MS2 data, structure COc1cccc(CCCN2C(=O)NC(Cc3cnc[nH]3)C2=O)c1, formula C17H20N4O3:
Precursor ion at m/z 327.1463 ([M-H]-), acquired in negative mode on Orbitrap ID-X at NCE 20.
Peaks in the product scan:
246.1003:9[C13H14N2O3-] 247.1082:15[C13H15N2O3-] 259.1080:5[C14H15N2O3-] 284.1402:4[C16H18N3O2-] 327.1457:100[C17H19N4O3-]
